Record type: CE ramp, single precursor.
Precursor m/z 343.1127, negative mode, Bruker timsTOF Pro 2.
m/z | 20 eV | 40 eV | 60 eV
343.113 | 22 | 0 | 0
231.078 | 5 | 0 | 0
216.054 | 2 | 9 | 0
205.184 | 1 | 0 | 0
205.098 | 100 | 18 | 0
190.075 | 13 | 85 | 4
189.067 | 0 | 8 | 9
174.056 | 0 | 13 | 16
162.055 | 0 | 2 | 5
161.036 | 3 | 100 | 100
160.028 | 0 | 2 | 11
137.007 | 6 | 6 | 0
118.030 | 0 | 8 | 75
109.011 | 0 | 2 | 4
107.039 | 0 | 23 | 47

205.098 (C11H13N2O2-) dominates at low energy and 161.036 (C8H5N2O2-) at high energy.
- Which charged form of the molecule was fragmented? [M-H]-
- Exercise: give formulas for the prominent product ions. 205.098 C11H13N2O2-; 190.075 C10H10N2O2-; 174.056 C10H8NO2-; 161.036 C8H5N2O2-; 118.030 C7H4NO-
- Formula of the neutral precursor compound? C18H20N2O3S
- Annotated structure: c1(OC)ccc(NC(=O)Cc2ccc(C)s2)c(C(=O)NC2CC2)c1
